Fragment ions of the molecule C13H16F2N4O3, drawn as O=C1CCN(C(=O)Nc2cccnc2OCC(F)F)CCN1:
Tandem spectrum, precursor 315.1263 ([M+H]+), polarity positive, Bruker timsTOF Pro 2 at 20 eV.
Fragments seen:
Intense, 30-100%: 99.056 [C4H7N2O+], 115.087 [C5H11N2O+]
Moderate, 5-30%: 315.127 [C13H17F2N4O3+], 175.068 [C7H9F2N2O+], 141.066 [C6H9N2O2+], 86.060 [C4H8NO+], 201.048 [C8H7F2N2O2+]
Faint, 0-5%: 73.076 [C3H9N2+]
